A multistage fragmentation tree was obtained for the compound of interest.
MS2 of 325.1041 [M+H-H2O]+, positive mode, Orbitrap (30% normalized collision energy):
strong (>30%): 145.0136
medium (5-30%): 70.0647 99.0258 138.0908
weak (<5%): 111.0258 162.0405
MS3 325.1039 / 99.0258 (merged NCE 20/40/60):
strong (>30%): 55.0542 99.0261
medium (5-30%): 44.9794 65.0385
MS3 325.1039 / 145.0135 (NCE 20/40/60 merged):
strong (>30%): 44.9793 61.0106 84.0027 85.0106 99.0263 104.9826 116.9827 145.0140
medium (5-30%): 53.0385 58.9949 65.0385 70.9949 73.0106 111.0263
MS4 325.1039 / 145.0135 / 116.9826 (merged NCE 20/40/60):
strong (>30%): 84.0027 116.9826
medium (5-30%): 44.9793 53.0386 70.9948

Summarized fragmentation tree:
C15H21N2O2S2+, minus C10H14N2O2S gives C5H7S+
C15H21N2O2S2+, minus C9H12N2O2 gives C6H9S2+, minus C2H4 gives C4H5S2+
1. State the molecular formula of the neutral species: C15H22N2O3S2
2. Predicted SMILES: c1ccc(NC(=O)NCC2(O)CSCCSC2)c(OCC)c1
